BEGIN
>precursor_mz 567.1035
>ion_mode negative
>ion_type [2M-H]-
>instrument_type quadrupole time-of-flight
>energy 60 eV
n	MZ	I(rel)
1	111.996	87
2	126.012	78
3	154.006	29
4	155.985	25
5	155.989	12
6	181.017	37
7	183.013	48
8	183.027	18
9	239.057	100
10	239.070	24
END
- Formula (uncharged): C12H13ClN2O4
- Annotated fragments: 181.017 C8H6ClN2O-, 154.006 C7H5ClNO-, 111.996 C5H3ClN-
- Molecular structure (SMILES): O=C(O)CC1COCCN1C(=O)c1ccc(Cl)cn1
